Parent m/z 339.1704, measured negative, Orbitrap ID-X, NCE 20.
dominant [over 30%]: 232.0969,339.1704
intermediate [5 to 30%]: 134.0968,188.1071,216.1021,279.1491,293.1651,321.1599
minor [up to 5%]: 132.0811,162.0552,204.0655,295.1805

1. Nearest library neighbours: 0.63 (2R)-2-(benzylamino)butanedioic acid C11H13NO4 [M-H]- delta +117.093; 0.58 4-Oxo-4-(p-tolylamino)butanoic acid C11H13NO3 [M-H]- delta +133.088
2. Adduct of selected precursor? [M-H]-
3. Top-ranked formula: C20H24N2O3
4. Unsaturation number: 10
5. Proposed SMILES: CCc1cccc(C)c1NC(=O)CC(NCc1ccccc1)C(=O)O
